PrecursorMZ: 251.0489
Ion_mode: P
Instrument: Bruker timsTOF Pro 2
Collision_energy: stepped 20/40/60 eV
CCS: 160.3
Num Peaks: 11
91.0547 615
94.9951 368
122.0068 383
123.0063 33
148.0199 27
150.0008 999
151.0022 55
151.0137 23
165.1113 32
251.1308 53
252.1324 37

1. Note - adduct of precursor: [M+H-NH3]+
2. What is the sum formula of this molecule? C11H13N3O3S
3. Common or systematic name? 3-methoxy-2-({4H-thieno[3,2-b]pyrrol-5-yl}formamido)propanamide
4. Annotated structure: COCC(NC(=O)c1cc2sccc2[nH]1)C(N)=O
